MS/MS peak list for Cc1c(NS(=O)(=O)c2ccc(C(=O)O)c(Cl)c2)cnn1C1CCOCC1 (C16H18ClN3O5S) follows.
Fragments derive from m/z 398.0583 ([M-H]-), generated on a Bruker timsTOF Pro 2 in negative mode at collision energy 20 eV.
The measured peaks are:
**abundant [over 30%]** 318.0914 [C15H16N3O3S-] / 398.0567 [C16H17ClN3O5S-]
**less abundant [5 to 30%]** 354.0669 [C15H17ClN3O3S-] / 174.9613 [C6H4ClO2S-]
Ion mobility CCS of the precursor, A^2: 199.9
